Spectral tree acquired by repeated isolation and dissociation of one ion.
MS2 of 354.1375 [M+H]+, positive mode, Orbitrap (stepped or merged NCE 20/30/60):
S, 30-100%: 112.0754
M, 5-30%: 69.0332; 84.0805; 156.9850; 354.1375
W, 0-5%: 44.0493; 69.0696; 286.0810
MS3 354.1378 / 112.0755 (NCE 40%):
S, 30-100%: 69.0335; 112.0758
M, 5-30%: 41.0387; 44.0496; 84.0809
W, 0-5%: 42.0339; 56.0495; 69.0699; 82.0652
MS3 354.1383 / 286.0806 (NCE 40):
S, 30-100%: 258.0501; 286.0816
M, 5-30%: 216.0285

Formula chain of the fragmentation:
C17H22ClFN3O2+, minus C11H12ClFN2O gives C6H10NO+
{"formula": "C17H21ClFN3O2", "smiles": "O=C1CCCN1CCN1CCN(C(=O)c2ccc(Cl)cc2F)CC1"}
